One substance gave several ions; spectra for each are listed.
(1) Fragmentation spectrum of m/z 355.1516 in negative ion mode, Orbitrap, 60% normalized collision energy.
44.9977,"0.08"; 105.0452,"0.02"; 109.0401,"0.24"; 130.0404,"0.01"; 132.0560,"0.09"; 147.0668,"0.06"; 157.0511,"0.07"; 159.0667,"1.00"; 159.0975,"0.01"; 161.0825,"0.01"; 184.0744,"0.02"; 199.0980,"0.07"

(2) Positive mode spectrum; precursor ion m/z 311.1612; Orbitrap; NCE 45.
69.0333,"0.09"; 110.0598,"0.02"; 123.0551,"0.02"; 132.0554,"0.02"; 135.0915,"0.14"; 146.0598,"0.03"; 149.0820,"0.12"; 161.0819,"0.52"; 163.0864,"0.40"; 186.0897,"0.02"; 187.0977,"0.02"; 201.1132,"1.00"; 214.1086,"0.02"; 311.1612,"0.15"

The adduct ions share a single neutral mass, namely 310.1534 from 355.1516 as [M+HCOO]-, 310.1539 from 311.1612 as [M+H]+.
1. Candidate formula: C16H18N6O
2. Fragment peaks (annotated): from the [M+HCOO]- precursor, 199.0980 C11H11N4-, 159.0667 C8H7N4-, 157.0511 C8H5N4-, 132.0560 C7H6N3-, 109.0401 C5H5N2O-
3. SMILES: [nH]1c(C)cc2ncnc(N3CC(Cn4nc(C)ccc4=O)C3)c12
